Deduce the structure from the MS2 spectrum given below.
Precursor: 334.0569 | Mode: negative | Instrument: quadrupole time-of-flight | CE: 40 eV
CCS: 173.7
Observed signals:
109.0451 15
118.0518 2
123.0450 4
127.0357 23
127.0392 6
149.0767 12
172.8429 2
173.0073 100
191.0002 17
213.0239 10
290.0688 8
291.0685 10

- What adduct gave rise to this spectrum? [M-H]-
- Precursor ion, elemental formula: C13H14F2NO5S-
- Identify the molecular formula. C13H15F2NO5S
- How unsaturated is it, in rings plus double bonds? 6
- Which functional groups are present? carboxylic acid; sulfonamide; benzene ring; morpholine; aryl fluoride
- Structure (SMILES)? Cc1cc(S(=O)(=O)N2CCOCC2CC(=O)O)c(F)cc1F
